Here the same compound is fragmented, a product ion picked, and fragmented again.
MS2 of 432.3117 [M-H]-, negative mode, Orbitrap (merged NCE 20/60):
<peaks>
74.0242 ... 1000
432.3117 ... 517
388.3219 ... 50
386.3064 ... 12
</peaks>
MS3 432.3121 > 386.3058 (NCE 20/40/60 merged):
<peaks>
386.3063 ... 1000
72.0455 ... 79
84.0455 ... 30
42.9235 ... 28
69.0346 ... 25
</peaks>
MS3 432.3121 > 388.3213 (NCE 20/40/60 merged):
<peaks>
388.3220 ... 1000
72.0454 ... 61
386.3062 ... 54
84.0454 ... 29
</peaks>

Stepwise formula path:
C26H42NO4- -(CH2O2)-> C25H40NO2-
C26H42NO4- -(CO2)-> C25H42NO2-
{"formula": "C26H43NO4", "name": "Glycolithocholic acid", "smiles": "CC(CCC(=O)NCC(=O)O)C1CCC2C3CCC4CC(O)CCC4(C)C3CCC12C", "main_family": "Hominidae"}
